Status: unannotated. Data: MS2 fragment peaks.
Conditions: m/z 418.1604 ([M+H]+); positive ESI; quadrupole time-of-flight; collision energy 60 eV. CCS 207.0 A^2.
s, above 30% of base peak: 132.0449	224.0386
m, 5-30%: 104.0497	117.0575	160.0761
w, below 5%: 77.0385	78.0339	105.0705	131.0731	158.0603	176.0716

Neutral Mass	417.1522
Precursor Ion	C21H25FN3O3S+
Fragments	224.0386 C10H10NO3S+; 160.0761 C10H10NO+; 132.0449 C8H6NO+; 117.0575 C8H7N+; 104.0497 C7H6N+; 78.0339 C5H4N+
Diagnostic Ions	77.0385 = phenyl
Formula	C21H24FN3O3S
Rdbe	11
Groups	amide, aniline nitrogen, sulfonamide, benzene ring, piperidine, aryl fluoride
Smiles	c1cc(NC2CCN(C(=O)c3ccc(N4CCCS4(=O)=O)cc3)CC2)ccc1F
